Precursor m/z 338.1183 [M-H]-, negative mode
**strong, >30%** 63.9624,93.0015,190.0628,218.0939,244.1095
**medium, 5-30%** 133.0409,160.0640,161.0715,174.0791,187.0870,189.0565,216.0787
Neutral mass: 339.1253. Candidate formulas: C15H21N3O4S (+0.9 ppm), C18H18ClN5 (+1.5 ppm), C8H18F5N7S (-2.6 ppm); 60 CHNOPSFCl formulas within 10 ppm. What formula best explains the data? C15H21N3O4S. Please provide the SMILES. CCn1c(=O)[nH]c2ccc(C(=O)N(C)CCS(=O)(=O)CC)cc21. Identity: N-[2-(ethanesulfonyl)ethyl]-3-ethyl-N-methyl-2-oxo-2,3-dihydro-1H-1,3-benzodiazole-5-carboxamide. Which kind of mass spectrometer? Bruker timsTOF Pro 2. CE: 40 eV. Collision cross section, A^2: 179.3.
